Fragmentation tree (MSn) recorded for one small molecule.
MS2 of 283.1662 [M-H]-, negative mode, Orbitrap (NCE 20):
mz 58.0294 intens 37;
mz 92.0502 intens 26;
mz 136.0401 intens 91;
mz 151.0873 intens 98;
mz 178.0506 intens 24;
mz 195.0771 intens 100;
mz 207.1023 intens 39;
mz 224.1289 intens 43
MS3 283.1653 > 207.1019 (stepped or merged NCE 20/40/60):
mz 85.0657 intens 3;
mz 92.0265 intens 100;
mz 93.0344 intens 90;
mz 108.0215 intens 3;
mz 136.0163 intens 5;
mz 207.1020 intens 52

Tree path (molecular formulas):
C14H23N2O4- -(C2H8N2O)-> C12H15O3-
- Deduce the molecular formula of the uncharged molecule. C14H24N2O4
- What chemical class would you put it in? Organic acids and derivatives > Carboxylic acids and derivatives > Amino acids, peptides, and analogues
- Annotation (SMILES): CCC(CC)OC1C=C(C(=O)O)CC(N)C1NC(C)=O
- Which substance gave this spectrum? Oseltamivir acid
